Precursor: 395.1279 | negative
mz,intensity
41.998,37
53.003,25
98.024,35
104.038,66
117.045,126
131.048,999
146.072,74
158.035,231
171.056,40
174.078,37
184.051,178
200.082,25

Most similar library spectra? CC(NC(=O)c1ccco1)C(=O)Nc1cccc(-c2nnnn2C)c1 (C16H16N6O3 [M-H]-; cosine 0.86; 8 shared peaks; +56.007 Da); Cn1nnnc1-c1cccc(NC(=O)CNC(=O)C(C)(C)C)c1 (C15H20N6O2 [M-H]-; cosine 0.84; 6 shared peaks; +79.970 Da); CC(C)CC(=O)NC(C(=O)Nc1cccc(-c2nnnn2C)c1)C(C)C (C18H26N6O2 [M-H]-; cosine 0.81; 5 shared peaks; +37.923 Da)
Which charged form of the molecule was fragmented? [M-H]-
Formula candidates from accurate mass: C21H21ClN4O2 (-0.3 ppm), C16H18F2N6O4 (-1.5 ppm), C14H18ClFN10O (+3.6 ppm), C19H20N6O2S (-4.2 ppm), C11H22ClFN10OS (-4.9 ppm); 82 CHNOPSFCl formulas within 5 ppm
Which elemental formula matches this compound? C19H20N6O2S
MS2 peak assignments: 174.078 C8H8N5-; 171.056 C10H7N2O-; 98.024 C4H4NO2-; 41.998 CNO-
Proposed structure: Cn1nnnc1-c1cccc(NC(=O)CCC(=O)N2CCc3sccc3C2)c1
MS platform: Orbitrap ID-X
CE: NCE 60%
